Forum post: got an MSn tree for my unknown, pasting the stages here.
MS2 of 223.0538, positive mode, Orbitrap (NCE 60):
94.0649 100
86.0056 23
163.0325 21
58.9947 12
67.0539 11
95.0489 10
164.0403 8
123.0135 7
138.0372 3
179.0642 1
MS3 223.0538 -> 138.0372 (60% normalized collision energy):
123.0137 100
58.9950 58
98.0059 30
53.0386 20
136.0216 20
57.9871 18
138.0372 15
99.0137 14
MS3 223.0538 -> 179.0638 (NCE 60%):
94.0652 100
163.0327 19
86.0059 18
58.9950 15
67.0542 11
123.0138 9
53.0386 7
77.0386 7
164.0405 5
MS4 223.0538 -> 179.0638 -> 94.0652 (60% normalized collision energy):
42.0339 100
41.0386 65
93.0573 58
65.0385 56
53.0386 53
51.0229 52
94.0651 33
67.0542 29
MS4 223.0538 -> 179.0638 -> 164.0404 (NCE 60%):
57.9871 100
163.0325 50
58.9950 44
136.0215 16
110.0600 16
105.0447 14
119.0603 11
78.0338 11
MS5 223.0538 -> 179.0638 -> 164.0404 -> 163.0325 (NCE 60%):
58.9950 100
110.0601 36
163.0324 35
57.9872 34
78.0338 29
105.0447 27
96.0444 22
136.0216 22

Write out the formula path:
C10H11N2O2S+ -(CO2)-> C9H11N2S+ -(C3H3NS)-> C6H8N+
C10H11N2O2S+ -(CO2)-> C9H11N2S+ -(CH3)-> C8H8N2S+ -(H)-> C8H7N2S+
Identify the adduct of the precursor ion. [M+H]+
Anyone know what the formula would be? C10H10N2O2S
Which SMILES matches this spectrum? s1ccnc1-n1c(C)cc(C(=O)O)c1C
